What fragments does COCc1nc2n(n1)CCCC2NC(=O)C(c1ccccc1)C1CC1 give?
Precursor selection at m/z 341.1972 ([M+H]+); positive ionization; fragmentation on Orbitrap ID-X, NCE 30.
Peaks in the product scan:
- +++, > 30 %: 131.085 [C10H11+]; 166.097 [C8H12N3O+]; 183.124 [C8H15N4O+]
- ++, 5–30 %: 171.055; 264.149; 281.177; 341.194
